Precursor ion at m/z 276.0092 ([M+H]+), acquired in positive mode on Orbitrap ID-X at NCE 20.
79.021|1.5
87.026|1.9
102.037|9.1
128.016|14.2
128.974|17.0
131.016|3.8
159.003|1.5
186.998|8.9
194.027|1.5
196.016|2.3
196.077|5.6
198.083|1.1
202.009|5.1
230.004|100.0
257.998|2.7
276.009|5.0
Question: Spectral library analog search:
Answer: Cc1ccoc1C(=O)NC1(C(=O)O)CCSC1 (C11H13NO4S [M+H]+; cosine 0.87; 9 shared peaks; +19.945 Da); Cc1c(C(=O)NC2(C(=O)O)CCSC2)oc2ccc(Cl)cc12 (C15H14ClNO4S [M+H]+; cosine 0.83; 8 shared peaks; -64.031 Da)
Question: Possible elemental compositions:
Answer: C10H10ClNO4S (+0.1 ppm), C8H12ClF2NOS2 (+0.8 ppm), C7H12F2NO2PS2 (+1.5 ppm), C6H8F3N3O2S2 (+3.3 ppm), C11H6ClN5S (-4.8 ppm); 24 CHNOPSFCl formulas within 5 ppm
Question: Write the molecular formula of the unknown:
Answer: C10H10ClNO4S
Question: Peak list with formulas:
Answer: 230.004 C9H9ClNO2S+; 202.009 C8H9ClNOS+; 128.974 C5H2ClO2+; 128.016 C5H6NOS+; 102.037 C4H8NS+
Question: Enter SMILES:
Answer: O=C(NC1(C(=O)O)CCSC1)c1ccc(Cl)o1
